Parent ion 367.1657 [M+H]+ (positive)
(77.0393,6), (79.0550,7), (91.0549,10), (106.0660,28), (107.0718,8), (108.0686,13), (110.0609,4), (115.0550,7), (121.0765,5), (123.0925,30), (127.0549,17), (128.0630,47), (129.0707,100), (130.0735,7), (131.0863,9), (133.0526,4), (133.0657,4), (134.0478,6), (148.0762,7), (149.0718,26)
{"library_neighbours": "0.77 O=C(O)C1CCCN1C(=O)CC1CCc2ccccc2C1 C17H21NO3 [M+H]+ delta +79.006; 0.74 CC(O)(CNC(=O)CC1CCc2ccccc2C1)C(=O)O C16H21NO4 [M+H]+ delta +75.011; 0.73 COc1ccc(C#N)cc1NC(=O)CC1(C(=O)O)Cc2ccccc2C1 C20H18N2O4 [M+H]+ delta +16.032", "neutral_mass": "366.1580", "formula": "C21H22N2O4", "precursor_ion": "C21H23N2O4+", "smiles": "O=C(C)N(C)c1cccc(NC(=O)CC2(C(=O)O)Cc3ccccc3C2)c1", "instrument": "Bruker timsTOF Pro 2", "collision_energy": "60 eV", "ccs": "196.6"}
